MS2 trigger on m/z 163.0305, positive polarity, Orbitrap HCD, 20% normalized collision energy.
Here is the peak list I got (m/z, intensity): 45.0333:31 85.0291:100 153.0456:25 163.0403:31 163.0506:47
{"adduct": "[M+H-H2O]+", "formula": "C8H5FN2O2", "precursor_ion": "C8H4FN2O+"}
